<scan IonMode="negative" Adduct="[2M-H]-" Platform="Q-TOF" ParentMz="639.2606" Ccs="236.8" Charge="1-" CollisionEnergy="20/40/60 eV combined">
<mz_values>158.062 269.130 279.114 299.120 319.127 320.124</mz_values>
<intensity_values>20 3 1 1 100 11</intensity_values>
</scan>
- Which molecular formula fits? C17H18F2N2O2
- State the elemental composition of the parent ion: C34H35F4N4O4-
- Double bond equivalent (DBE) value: 9
- Enter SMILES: Cc1c(C(=O)NCC2C(C)(C)C2(F)F)c2ccccc2[nH]c1=O
